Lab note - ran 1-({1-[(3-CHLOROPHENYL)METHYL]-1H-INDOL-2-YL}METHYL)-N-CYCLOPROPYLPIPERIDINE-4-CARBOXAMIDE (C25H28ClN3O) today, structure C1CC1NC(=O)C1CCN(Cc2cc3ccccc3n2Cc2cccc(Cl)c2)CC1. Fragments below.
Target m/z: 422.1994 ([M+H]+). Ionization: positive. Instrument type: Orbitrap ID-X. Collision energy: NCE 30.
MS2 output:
254.0726 999 C16H13ClN+
219.1039 711 C16H13N+
218.0964 55 C16H12N+
